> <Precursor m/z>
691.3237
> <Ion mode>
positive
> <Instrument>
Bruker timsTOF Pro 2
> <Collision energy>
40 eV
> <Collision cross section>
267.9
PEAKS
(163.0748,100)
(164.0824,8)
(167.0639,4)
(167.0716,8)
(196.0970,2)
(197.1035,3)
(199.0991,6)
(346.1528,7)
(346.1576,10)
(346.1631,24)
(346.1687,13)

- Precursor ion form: [2M+H]+
- What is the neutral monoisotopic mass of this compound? 345.1576
- The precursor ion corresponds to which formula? C38H47N2O10+
- Major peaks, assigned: 346.1631 C19H24NO5+, 199.0991 C13H13NO+, 167.0716 C9H11O3+, 164.0824 C10H12O2+, 163.0748 C10H11O2+
- Propose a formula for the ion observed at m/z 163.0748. C10H11O2+
- Neutral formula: C19H23NO5
- Ring/double-bond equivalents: 9
- Please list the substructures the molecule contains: carboxylic acid, amide, benzene ring
- Which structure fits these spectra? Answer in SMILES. O=C(O)C12CCC(C(=O)NCc3ccc4c(c3)OCCCO4)(CC1)C2
